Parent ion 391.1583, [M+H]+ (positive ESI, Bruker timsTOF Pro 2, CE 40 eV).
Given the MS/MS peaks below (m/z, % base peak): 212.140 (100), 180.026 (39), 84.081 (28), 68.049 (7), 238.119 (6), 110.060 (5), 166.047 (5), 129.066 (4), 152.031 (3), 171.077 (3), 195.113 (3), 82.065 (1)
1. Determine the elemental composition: C19H20F2N4O3
2. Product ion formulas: 180.026 C9H4F2NO+, 84.081 C5H10N+, 68.049 C4H6N+
3. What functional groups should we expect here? amide; secondary amine; carbamate; benzene ring; indole; piperidine; pyrrolidine
4. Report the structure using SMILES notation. O=C(c1cc2c(F)c(F)ccc2[nH]1)N1CCC(N2C(=O)OC3CNCC32)CC1
